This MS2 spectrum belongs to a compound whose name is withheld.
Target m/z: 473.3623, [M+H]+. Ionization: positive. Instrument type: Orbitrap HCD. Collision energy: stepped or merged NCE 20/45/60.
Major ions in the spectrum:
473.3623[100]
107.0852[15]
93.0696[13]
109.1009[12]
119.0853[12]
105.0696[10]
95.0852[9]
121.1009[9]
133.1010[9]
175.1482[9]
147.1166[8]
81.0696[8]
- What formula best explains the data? C30H48O4
- What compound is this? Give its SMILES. CC(C(O)C=CC(C)(C)O)C1CCC2(C)C3C(=O)C=C4C(CCC(O)C4(C)C)C3(C)CCC12C
